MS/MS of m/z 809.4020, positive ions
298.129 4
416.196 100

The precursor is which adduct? [2M+Na]+. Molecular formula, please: C23H27N3O3. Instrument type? Bruker timsTOF Pro 2. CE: 20/40/60 eV combined. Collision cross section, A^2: 287.9.
